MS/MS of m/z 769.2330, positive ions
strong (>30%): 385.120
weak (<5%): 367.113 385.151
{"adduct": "[2M+H]+", "neutral_mass": "384.1121", "formula": "C20H17FN2O5", "instrument": "Bruker timsTOF Pro 2", "collision_energy": "20 eV", "ccs": "260.8"}
